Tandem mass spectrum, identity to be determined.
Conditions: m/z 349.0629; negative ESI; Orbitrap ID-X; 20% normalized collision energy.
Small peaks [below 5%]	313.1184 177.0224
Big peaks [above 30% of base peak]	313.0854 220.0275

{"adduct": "[M+Cl]-", "formula": "C16H15ClN4O", "groups": "amide; benzene ring; pyrazole; aryl chloride", "smiles": "CC(NC(=O)c1cn[nH]c1-c1cccc(Cl)c1)c1ccc[nH]1"}
